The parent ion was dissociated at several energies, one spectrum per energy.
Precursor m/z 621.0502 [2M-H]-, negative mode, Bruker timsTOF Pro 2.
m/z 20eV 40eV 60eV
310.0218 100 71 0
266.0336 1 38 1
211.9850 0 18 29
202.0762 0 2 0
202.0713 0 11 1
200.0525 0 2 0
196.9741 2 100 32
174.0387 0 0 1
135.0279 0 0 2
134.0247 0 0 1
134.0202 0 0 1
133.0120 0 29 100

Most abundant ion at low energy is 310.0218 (C13H12NO4S2-); at high energy it is 133.0120 (C8H5S-).
What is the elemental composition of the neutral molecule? C13H13NO4S2
2D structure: O=C(O)C1CC(NS(=O)(=O)c2csc3ccccc23)C1
